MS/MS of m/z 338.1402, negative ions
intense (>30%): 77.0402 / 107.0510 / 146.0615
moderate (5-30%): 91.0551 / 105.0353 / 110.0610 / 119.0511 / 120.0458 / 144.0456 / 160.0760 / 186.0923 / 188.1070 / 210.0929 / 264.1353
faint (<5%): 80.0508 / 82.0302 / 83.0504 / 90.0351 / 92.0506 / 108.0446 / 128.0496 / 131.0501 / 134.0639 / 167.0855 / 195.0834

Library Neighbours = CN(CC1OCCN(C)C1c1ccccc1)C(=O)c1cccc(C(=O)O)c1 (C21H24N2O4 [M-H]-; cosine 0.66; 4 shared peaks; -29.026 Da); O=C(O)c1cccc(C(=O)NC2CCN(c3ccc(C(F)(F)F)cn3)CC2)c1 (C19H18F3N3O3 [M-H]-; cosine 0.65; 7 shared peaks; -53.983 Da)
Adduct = [M-H]-
Formula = C20H21NO4
Smiles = O=C(O)c1ccc(C(=O)N2CCC(COCc3ccccc3)C2)cc1
Name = 4-{3-[(benzyloxy)methyl]pyrrolidine-1-carbonyl}benzoic acid
Instrument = Bruker timsTOF Pro 2
Collision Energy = 40 eV
Ccs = 186.2
